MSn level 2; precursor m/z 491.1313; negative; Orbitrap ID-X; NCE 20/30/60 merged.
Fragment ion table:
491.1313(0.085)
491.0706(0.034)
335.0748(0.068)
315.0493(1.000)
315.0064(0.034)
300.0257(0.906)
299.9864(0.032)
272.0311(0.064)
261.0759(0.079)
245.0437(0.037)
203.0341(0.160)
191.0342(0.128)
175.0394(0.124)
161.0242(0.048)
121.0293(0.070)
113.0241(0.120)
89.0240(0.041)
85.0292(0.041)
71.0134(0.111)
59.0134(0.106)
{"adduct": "[M+Cl]-", "formula": "C21H28O11", "smiles": "COc1cc2oc(=O)ccc2cc1C(OC1OC(CO)C(O)C(O)C1O)C(O)C(C)(C)O"}
